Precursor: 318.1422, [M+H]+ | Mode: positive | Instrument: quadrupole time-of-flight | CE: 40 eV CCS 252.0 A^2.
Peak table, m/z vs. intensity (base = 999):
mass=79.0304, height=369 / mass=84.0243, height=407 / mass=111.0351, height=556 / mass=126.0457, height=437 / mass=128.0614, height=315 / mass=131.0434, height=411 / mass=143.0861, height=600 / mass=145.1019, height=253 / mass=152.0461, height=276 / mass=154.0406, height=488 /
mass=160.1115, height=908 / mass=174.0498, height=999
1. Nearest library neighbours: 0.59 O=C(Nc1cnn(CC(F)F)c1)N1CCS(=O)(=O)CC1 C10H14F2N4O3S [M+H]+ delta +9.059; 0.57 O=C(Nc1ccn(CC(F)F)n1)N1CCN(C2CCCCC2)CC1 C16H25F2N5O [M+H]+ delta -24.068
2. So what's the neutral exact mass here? 317.1340
3. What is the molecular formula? C17H17F2N3O
4. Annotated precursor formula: C17H18F2N3O+
5. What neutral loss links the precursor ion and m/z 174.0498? C11H12
6. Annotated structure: Cc1ccc2c(c1)C(NC(=O)c1cc(C(F)F)ncn1)CCC2
